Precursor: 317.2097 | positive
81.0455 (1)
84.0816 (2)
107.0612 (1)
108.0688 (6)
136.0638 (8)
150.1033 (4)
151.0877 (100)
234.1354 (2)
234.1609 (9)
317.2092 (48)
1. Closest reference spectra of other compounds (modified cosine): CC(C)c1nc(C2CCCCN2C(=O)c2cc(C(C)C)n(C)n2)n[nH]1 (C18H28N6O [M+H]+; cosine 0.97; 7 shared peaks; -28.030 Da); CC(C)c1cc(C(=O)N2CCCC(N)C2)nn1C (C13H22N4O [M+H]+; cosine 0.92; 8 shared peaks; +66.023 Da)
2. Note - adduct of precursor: [M+H]+
3. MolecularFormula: C16H24N6O
4. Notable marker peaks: 84.0816 = tetrahydropyridinium (piperidine type)
5. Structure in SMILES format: Cc1nc(C2CCCCN2C(=O)c2cc(C(C)C)n(C)n2)n[nH]1
6. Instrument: Bruker timsTOF Pro 2
7. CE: stepped 20/40/60 eV
8. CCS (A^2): 178.5
